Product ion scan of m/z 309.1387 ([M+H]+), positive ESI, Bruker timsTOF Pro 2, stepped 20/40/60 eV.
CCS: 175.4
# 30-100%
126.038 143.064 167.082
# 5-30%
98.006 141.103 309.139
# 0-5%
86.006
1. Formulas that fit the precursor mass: C14H17F5N2 (+0.8 ppm), C14H20N4O2S (+2.4 ppm), C9H21ClN8S (+5.1 ppm), C21H21Cl (-5.7 ppm), C15H21N2O3P (+7.9 ppm); 33 CHNOPSFCl formulas within 10 ppm
2. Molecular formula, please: C14H20N4O2S
3. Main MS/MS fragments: 167.082 C8H11N2O2+, 143.064 C6H11N2S+, 141.103 C7H13N2O+, 126.038 C6H8NS+, 98.006 C4H4NS+
4. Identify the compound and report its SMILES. CCC(NC(=O)Nc1cc(C(C)(C)C)on1)c1nccs1
